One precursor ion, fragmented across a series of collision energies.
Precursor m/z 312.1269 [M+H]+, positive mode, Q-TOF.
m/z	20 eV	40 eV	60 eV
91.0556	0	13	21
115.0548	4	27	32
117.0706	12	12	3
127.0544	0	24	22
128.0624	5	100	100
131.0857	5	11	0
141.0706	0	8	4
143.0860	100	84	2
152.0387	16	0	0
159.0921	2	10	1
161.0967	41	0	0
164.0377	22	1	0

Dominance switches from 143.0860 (C11H11+) to 128.0624 (C10H8+) across the collision energy range.
FRAGMENTS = 164.0377 C5H10NO3S+, 161.0967 C11H13O+, 152.0387 C4H10NO3S+, 143.0860 C11H11+, 131.0857 C10H11+, 128.0624 C10H8+, 127.0544 C10H7+, 117.0706 C9H9+
FORMULA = C15H21NO4S
SMILES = CCS(=O)(=O)CC(=O)NCC1CCOC1c1ccccc1
NAME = 2-(ethanesulfonyl)-N-{[(2R,3S)-2-phenyloxolan-3-yl]methyl}acetamide
